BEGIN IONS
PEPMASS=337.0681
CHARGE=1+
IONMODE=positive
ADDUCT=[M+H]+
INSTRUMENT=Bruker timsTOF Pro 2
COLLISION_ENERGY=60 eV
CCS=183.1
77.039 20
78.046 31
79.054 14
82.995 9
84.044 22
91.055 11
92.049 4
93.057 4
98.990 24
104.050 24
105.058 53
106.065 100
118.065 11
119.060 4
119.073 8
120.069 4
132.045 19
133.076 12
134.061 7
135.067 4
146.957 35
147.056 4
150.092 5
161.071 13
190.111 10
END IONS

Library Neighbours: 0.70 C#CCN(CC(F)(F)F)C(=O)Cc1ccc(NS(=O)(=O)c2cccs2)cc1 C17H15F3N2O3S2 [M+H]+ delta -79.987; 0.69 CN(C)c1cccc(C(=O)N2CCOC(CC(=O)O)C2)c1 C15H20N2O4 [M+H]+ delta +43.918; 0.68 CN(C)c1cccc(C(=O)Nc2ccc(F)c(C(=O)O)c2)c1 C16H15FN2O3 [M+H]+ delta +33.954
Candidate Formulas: C15H16N2O3S2 (+1.8 ppm), C14H18ClFO4S (+2.9 ppm), C13H5FN10O (-7.0 ppm); 113 CHNOPSFCl formulas within 10 ppm
Formula: C15H16N2O3S2
Fragments: 146.957 C4H3O2S2+; 106.065 C7H8N+; 105.058 C7H7N+; 104.050 C7H6N+; 78.046 C6H6+
Smiles: O=C(Cc1ccc(NS(=O)(=O)c2cccs2)cc1)N1CCC1
